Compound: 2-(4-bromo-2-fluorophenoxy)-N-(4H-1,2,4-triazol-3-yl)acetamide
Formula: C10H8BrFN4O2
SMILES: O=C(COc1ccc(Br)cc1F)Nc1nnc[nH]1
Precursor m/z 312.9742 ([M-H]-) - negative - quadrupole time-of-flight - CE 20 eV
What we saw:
78.9182 6 Br-
123.0311 40 C4H3N4O-
188.9359 80 C6H3BrFO-
234.9607 10
236.9774 12
254.9674 44
264.9723 32 C9H6BrN4O-
292.9691 100 C10H6BrN4O2-
312.9728 34 C10H7BrFN4O2-
CCS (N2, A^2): 158.7
